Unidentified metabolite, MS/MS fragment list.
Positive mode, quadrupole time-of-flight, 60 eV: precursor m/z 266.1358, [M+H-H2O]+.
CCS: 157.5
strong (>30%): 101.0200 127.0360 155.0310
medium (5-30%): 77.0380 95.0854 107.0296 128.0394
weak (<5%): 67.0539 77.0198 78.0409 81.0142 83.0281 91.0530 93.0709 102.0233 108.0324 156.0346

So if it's [M+H-H2O]+, the molecule itself is 266.1358 + 17.0033 = 283.1391 Da.
Candidates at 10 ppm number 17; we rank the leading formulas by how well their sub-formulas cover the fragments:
C15H19F2NO2 +2.5 ppm, 93%
C8H22N5O4P -6.5 ppm, 83%
C10H17N7O3 -0.7 ppm, 81%
C12H20F3NO3 -1.6 ppm, 79%
C9H21N3O7 +4.0 ppm, 76%
Fragment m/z 107.0296 (C7H4F+) is derivable from C15H19F2NO2 only; C8H22N5O4P lacks the atoms for it.
Record: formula C15H19F2NO2; mass accuracy +2.5 ppm; RDBE 6; chosen by fragment support.
Can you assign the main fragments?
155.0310 C8H5F2O+, loss of C7H13N
127.0360 C7H5F2+, loss of C8H13NO
107.0296 C7H4F+, loss of C8H14FNO
95.0854 C7H11+, loss of C8H7F2NO
77.0380 C6H5+, loss of C9H13F2NO; phenyl
Thus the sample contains 2,4-difluoro-N-[2-(hydroxymethyl)-2-methylcyclopentyl]-5-methylbenzamide (C15H19F2NO2), drawn as Cc1cc(C(=O)NC2CCCC2(C)CO)c(F)cc1F.
A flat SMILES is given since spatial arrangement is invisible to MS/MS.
